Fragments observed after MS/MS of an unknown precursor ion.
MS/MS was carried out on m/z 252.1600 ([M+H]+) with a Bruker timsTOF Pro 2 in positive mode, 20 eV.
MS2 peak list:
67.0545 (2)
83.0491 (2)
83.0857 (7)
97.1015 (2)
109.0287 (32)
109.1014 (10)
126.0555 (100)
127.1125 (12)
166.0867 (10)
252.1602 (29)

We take [M+H]+, so the intact neutral weighs 252.1600 - 1.0073 = 251.1527 Da.
Against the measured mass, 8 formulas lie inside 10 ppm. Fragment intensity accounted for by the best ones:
C14H21NO3 +2.3 ppm, 100%
C9H22ClN5O +5.7 ppm, 17%
C8H22N5O2P +6.4 ppm, 25%
C12H18FN5 -7.6 ppm, 12%
C7H18FN7O2 +8.5 ppm, 13%
In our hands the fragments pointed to C14H21NO3: +2.3 ppm, RDBE 5.
Fragments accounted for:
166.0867 C9H12NO2+, loss of C5H10O
127.1125 C8H15O+, loss of C6H7NO2
126.0555 C6H8NO2+, loss of C8H14O
109.1014 C8H13+, loss of C6H9NO3
109.0287 C6H5O2+, loss of C8H17NO
Substructure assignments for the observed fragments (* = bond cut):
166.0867 *C(CC)NC(=O)c1ccc(C)o1
127.1125 *C(CC)C1CCOCC1
126.0555 *NC(=O)c1ccc(C)o1
109.0287 *C(=O)c1ccc(C)o1
The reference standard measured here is 5-methyl-N-[1-(oxan-4-yl)propyl]furan-2-carboxamide, C14H21NO3, CCC(NC(=O)c1ccc(C)o1)C1CCOCC1.
